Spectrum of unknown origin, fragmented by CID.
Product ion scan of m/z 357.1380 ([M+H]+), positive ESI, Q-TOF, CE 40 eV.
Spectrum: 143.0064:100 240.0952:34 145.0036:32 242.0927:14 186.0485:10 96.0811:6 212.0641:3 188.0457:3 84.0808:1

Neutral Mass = 356.1303
Precursor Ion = C17H23ClFN2O3+
Fragments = 240.0952 C13H16ClFN+, 212.0641 C11H12ClFN+, 186.0485 C9H10ClFN+, 143.0064 C7H5ClF+, 96.0811 C6H10N+
Formula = C17H22ClFN2O3
Rdbe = 7
Groups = carboxylic acid; amide; tertiary amine; benzene ring; aryl fluoride; aryl chloride
Smiles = CC(=O)N(CC(=O)O)C1CCCN(Cc2ccc(F)cc2Cl)CC1
